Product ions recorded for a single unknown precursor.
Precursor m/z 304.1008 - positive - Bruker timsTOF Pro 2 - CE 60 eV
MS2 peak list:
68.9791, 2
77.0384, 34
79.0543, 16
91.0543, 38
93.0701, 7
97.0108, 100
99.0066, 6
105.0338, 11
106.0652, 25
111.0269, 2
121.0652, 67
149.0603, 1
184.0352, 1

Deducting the [M+H]+ adduct from the precursor gives 304.1008 - 1.0073 = 303.0935 Da.
Mass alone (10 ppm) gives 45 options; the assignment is C16H17NO3S, error +2.0 ppm, RDBE 9.
Key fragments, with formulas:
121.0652 C8H9O+, loss of C8H9NO2S
106.0652 C7H8N+, loss of C9H10O3S
105.0338 C7H5O+, loss of C9H13NO2S
99.0066 C4H3O3+, loss of C12H15NS
97.0108 C5H5S+, loss of C11H13NO3
93.0701 C7H9+, loss of C9H9NO3S
91.0543 C7H7+, loss of C9H11NO3S; benzyl/tropylium
79.0543 C6H7+, loss of C10H11NO3S
77.0384 C6H5+, loss of C10H13NO3S; phenyl
Matched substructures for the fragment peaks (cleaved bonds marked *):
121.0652 *C(=O)C(*)c1ccccc1
106.0652 *NC(*)c1ccccc1
97.0108 *Cc1cccs1
93.0701 *C(*)c1ccccc1
Structure: COC(=O)C(NC(=O)CCc1cccs1)c1ccccc1 (C16H17NO3S).
